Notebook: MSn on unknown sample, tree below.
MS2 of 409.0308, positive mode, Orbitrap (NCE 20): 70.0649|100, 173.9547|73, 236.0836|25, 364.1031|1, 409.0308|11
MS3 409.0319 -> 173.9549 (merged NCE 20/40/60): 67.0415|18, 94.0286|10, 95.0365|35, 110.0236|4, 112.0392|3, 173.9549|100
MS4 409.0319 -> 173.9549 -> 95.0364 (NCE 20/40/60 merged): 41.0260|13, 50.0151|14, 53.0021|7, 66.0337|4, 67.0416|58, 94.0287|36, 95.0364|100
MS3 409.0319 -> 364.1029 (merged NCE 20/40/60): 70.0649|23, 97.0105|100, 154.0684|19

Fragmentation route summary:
C18H19BrClN2O2+ -(C13H14ClNO)-> C5H5BrNO+ -(Br)-> C5H5NO+
Adduct	[M+H]+
Formula	C18H18BrClN2O2
Smiles	O=C(CCc1cccc(Cl)c1)N1CCC(Oc2ccncc2Br)C1
